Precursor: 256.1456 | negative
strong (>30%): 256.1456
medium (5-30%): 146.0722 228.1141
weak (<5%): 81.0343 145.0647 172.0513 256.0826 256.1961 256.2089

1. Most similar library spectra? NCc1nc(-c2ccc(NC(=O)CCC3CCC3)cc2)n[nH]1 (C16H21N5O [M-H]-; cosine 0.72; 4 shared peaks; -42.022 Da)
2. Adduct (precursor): [M-H]-
3. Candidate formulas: C15H19N3O (+0.2 ppm), C7H21ClFN7 (-0.9 ppm), C12H20FN3O2 (-4.2 ppm)
4. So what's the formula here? C15H19N3O
5. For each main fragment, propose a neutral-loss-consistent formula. 228.1141 C13H14N3O-, 146.0722 C8H8N3-
6. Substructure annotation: amide, pyridine, imidazole
7. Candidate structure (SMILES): Cc1cccn2c(NC(=O)C(C)C3CCC3)cnc12
8. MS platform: Orbitrap ID-X
9. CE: merged NCE 20/45/60
